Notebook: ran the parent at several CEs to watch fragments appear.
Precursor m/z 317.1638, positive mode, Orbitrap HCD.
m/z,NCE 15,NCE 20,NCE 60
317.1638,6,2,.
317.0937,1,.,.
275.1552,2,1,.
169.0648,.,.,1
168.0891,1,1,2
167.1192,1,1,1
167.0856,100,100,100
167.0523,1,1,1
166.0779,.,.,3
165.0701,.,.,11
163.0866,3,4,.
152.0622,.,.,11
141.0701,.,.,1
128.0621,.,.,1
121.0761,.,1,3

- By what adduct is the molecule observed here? [M+H]+
- Label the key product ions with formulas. 167.0856 C13H11+, 165.0701 C13H9+, 152.0622 C12H8+
- Elemental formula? C21H20N2O
- Best-matching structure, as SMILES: CC(=O)Nc1ccc(NCc2ccc(-c3ccccc3)cc2)cc1
